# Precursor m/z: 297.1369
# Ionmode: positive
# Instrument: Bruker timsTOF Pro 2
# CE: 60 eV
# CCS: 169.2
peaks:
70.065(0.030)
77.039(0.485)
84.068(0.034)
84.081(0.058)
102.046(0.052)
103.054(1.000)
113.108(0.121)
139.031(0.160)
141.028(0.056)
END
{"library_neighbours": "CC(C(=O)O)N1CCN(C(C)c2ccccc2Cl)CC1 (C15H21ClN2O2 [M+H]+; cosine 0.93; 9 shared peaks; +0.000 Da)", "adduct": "[M+H]+", "candidate_formulas": "C15H21ClN2O2 (+1.6 ppm), C13H20N4O2S (-3.6 ppm), C8H17F5N4O2 (+8.3 ppm), C11H25N2O3PS (-9.2 ppm); 31 CHNOPSFCl formulas within 10 ppm", "formula": "C15H21ClN2O2", "diagnostic_ions": "77.039 = phenyl", "smiles": "CC(C(=O)O)N1CCN(C(C)c2ccc(Cl)cc2)CC1"}
